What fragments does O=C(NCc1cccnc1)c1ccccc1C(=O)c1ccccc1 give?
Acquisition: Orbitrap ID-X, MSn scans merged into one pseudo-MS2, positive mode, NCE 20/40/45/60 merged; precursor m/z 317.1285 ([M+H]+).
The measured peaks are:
strong (>30%): 152.062 [C12H8+] 209.060 [C14H9O2+] 317.128 [C20H17N2O2+]
medium (5-30%): 105.033 [C7H5O+] 110.060 130.029 [C8H4NO+] 153.070 [C12H9+] 208.076 [C14H10NO+] 221.071 [C14H9N2O+]
weak (<5%): 51.023 75.023 [C6H3+] 82.065 92.049 [C6H6N+] 95.049 126.046 130.040 151.054 [C12H7+] 166.065 169.065 299.118 [C20H15N2O+]
